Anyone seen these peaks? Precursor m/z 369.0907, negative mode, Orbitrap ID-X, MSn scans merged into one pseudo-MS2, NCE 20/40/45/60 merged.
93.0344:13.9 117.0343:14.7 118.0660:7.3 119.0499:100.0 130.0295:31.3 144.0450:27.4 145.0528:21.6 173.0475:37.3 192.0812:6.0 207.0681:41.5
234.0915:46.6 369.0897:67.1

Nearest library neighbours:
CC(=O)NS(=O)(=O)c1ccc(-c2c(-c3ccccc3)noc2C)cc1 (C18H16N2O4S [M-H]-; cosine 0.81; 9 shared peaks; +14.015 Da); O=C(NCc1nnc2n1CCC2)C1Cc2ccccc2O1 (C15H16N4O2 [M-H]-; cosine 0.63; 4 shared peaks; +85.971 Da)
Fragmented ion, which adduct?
[M-H]-
What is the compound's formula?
C19H18N2O4S
Top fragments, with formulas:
234.0915 C16H12NO-, 192.0812 C14H10N-, 145.0528 C9H7NO-, 144.0450 C9H6NO-, 118.0660 C8H8N-
Identity:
Parecoxib
2D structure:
CCC(=O)NS(=O)(=O)c1ccc(-c2c(-c3ccccc3)noc2C)cc1
